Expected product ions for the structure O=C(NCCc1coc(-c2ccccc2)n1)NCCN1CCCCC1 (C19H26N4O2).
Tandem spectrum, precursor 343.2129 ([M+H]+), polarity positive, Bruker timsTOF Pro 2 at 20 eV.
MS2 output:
tall [>30%] at m/z 343.2134 [C19H27N4O2+] 155.1185 [C8H15N2O+].
medium [5-30%] at m/z 258.1248 [C14H16N3O2+] 189.1032 [C11H13N2O+].
short [<5%] at m/z 129.1391 [C7H17N2+].
